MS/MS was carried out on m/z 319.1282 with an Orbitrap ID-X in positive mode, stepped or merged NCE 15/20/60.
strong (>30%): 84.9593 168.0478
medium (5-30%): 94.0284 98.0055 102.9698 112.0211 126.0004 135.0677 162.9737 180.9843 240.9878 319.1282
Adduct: [M+H-H2O]+
Formula: C17H21FN2O2S
Smiles: CC(O)(CNCc1cnc(C2CCCO2)s1)c1ccc(F)cc1
